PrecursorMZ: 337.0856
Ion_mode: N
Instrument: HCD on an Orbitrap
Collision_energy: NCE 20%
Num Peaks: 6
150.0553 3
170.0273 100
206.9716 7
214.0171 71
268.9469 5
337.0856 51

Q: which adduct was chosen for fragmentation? [M-H]-
Exact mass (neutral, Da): 338.0936
Formulas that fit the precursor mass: C9H16F5N4O2P (-0.7 ppm), C17H15N4O2P (-1.1 ppm), C15H18N2O5S (-2.3 ppm), C10H17Cl2FN8 (-2.5 ppm), C14H21F2O3PS (+3.5 ppm); 47 CHNOPSFCl formulas within 5 ppm
Candidate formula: C15H18N2O5S
SMILES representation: Cc1cc(C(=O)O)ccc1S(=O)(=O)NC(C)c1c(C)noc1C
